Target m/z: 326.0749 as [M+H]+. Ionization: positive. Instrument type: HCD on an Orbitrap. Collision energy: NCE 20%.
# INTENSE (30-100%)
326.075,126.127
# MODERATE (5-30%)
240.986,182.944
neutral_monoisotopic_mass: 325.0677. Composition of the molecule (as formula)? C15H20BrNO2. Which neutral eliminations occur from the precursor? C5H11N (piperidine) to 240.986. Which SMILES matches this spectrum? CC(CN1CCCCC1)OC(=O)c1ccccc1Br.
